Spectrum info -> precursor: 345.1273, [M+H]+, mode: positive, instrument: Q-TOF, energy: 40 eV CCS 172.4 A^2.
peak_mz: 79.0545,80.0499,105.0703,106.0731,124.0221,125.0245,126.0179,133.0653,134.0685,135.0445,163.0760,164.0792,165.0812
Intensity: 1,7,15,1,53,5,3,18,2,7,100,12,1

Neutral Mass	344.1195
Precursor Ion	C18H21N2O3S+
Fragments	163.0760 C10H11O2+, 133.0653 C9H9O+, 124.0221 C6H6NS+, 105.0703 C8H9+, 80.0499 C5H6N+
Formula	C18H20N2O3S
Rdbe	10
Groups	amide; thioether; benzene ring; pyridine
Smiles	c12cc(C(C)(C)NC(=O)CSCc3ccncc3)ccc1OCO2
